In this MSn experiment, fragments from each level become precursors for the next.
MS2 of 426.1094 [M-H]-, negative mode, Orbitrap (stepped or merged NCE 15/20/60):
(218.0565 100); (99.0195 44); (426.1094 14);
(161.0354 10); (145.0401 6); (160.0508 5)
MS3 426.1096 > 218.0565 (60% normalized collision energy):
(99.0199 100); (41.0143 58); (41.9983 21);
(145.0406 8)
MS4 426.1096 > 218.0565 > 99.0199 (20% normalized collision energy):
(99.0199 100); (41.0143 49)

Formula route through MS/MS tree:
C24H16N3O5- -(C14H8O2)-> C10H8N3O3-
formula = C24H17N3O5
smiles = O=C(COC(=O)Cc1coc2ccc3ccccc3c12)Nc1nnc(-c2ccccc2)o1
name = LtaS-IN-1
